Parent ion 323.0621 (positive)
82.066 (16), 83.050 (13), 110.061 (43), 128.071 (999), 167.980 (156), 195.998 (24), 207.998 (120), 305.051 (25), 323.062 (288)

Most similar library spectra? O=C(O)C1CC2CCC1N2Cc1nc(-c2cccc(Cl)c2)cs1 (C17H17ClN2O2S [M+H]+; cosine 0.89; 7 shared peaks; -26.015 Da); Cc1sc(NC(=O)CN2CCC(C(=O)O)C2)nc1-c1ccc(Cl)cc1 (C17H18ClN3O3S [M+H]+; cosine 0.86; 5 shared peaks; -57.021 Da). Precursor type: [M+H]+. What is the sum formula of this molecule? C15H15ClN2O2S. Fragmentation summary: 207.998 C10H7ClNS+; 128.071 C6H10NO2+; 110.061 C6H8NO+. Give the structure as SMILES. O=C(O)C1CCN(Cc2nc(-c3cccc(Cl)c3)cs2)C1. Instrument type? Bruker timsTOF Pro 2. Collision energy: 20/40/60 eV combined. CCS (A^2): 173.8.
